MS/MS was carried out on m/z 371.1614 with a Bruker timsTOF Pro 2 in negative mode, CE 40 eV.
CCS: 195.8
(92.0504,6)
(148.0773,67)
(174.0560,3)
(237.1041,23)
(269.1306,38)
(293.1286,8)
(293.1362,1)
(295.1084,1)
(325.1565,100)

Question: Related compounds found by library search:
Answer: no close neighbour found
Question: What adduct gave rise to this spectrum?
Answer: [M+HCOO]-
Question: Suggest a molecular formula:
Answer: C19H22N2O3
Question: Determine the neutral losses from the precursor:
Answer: CH2O2 (formic acid from the adduct) to 325.1565
Question: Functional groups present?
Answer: amide; methoxy; benzene ring
Question: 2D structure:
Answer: CCC(=O)Nc1cccc(C(=O)Nc2cccc(C(C)OC)c2)c1
